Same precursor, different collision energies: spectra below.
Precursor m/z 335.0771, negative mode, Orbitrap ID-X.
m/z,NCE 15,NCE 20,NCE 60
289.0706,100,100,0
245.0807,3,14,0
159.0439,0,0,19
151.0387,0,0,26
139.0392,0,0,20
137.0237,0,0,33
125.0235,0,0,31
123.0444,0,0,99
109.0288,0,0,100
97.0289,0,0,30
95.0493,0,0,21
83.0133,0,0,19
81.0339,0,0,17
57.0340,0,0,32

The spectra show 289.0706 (C15H13O6-) as the strongest signal at low energy, with 109.0288 (C6H5O2-) taking its place at high energy.
{"adduct": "[M+HCOO]-", "fragments": "289.0706 C15H13O6-, 245.0807 C14H13O4-, 151.0387 C8H7O3-, 139.0392 C7H7O3-, 137.0237 C7H5O3-, 125.0235 C6H5O3-, 123.0444 C7H7O2-, 109.0288 C6H5O2-", "formula": "C15H14O6", "class": "Flavans", "name": "(+)-catechin", "smiles": "Oc1cc(O)c2c(c1)OC(c1ccc(O)c(O)c1)C(O)C2", "reported_from": "Camellia sinensis, Vitis vinifera, Malus pumila, Malus domestica and 506 more"}
